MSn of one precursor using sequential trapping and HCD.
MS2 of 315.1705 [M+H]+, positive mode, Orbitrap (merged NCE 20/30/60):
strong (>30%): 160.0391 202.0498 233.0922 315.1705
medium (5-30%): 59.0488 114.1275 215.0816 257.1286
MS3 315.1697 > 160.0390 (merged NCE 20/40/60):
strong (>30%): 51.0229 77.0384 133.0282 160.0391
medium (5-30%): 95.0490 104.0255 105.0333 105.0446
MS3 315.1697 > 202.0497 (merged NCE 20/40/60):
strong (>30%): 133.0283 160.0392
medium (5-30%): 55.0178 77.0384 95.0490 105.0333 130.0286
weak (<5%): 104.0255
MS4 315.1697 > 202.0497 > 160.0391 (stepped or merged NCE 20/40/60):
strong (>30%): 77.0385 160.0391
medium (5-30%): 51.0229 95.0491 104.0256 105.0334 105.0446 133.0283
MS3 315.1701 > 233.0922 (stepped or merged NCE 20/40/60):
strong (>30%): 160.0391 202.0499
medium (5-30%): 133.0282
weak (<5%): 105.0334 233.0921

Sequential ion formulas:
C18H23N2O3+ -(C9H17NO)-> C9H6NO2+
C18H23N2O3+ -(C7H15N)-> C11H8NO3+ -(C2H2O)-> C9H6NO2+
C18H23N2O3+ -(C6H10)-> C12H13N2O3+
Formula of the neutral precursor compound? C18H22N2O3. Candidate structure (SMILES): CN(C(=O)CCN1C(=O)c2ccccc2C1=O)C1CCCCC1.
